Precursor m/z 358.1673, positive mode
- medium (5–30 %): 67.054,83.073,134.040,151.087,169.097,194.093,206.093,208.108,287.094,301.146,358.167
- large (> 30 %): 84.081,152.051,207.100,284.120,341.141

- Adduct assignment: [M+H]+
- Suggest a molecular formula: C18H20FN5O2
- Compound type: Benzonitriles
- Functional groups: primary amine; nitrile; benzene ring; piperidine; pyrimidine; aryl fluoride
- Structural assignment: c1(F)ccc(C#N)c(Cn2c(N3CCCC(N)C3)cc(=O)n(C)c2=O)c1
- Name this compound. Trelagliptin
- MS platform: Orbitrap ID-X
- Collision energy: 30% (normalized)
